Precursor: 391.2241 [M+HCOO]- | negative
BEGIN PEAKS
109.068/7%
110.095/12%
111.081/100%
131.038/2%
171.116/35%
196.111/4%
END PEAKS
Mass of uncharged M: 346.2256. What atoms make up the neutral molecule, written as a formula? C20H30N2O3. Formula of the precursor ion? C21H31N2O5-. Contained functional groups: alcohol, urea, benzene ring. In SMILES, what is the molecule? O=C(NC1CCOCC1)NC(c1ccccc1)C1(CO)CCCCC1. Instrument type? Bruker timsTOF Pro 2. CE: 60 eV. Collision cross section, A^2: 200.4.
